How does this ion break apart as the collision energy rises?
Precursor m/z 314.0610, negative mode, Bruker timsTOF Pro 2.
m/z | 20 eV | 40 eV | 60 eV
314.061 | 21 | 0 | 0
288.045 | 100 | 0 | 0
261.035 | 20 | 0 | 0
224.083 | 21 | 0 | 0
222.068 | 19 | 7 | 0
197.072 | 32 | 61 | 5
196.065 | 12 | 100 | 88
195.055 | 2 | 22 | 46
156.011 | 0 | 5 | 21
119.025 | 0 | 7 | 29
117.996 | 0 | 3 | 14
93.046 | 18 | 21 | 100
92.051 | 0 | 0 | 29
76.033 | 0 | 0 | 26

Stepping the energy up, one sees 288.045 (C13H10N3O3S-) lose its lead to 93.046 (C5H5N2-).
Question: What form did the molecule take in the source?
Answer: [M-H]-
Question: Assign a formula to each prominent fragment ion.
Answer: 288.045 C13H10N3O3S-; 261.035 C12H9N2O3S-; 197.072 C12H9N2O-; 196.065 C12H8N2O-; 195.055 C12H7N2O-; 156.011 C6H6NO2S-; 119.025 C6H3N2O-; 117.996 C3H4NO2S-
Question: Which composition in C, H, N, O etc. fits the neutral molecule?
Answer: C15H13N3O3S
Question: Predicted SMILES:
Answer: C#CCNS(=O)(=O)c1cccc(C(=O)Nc2ccncc2)c1
